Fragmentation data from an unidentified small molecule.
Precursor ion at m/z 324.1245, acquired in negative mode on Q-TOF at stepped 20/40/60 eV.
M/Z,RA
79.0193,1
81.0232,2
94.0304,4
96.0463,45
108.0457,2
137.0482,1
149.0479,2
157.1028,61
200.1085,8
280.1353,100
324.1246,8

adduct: [M-H]-
neutral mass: 325.1314
precursor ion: C19H18NO4-
fragments: 280.1353 C18H18NO2-, 157.1028 C12H13-, 96.0463 C5H6NO-
neutral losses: CO2 (carbon dioxide) to 280.1353
formula: C19H19NO4
rdbe: 11
groups: carboxylic acid, amide, benzene ring, furan
smiles: O=C(O)c1ccc(CNC(=O)C2CC23CCCc2ccccc23)o1
